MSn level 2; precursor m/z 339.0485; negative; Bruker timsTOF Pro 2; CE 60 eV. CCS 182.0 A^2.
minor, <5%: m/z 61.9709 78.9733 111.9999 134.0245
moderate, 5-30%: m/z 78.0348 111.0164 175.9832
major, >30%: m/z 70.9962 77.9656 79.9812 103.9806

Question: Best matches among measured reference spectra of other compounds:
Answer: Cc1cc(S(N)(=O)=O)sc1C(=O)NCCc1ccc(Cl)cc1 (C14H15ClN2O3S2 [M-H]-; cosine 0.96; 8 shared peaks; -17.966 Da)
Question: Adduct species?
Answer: [M-H]-
Question: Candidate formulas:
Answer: C14H20Cl2FO2P (-1.2 ppm), C14H16N2O4S2 (+1.8 ppm), C10H20F3O3PS2 (+4.2 ppm), C14H19ClF2OS2 (+7.0 ppm); 120 CHNOPSFCl formulas within 10 ppm
Question: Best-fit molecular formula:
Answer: C14H16N2O4S2
Question: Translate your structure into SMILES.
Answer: CCOc1ccccc1NC(=O)c1sc(S(N)(=O)=O)cc1C
Question: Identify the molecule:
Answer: N-(2-ethoxyphenyl)-3-methyl-5-sulfamoylthiophene-2-carboxamide
